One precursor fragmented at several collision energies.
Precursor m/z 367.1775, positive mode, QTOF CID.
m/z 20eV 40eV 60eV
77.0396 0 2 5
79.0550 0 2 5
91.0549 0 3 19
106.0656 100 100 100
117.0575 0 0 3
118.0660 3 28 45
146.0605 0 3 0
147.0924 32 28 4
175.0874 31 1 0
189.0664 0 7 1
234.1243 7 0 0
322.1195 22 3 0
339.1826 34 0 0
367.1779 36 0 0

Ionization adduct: [M+H]+
Assign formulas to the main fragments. 339.1826 C19H23N4O2+; 322.1195 C18H16N3O3+; 175.0874 C10H11N2O+; 147.0924 C9H11N2+; 118.0660 C8H8N+; 106.0656 C7H8N+; 91.0549 C7H7+
Formula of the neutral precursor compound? C20H22N4O3
Canonical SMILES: CN(C)C(=O)c1cccc(NC(=O)CN2CC(=O)Nc3ccccc3C2)c1
